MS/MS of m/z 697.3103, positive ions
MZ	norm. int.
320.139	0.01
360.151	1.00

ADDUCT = [2M+Na]+
FORMULA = C17H21F2N3O2
INSTRUMENT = Bruker timsTOF Pro 2
COLLISION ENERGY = stepped 20/40/60 eV
CCS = 252.7
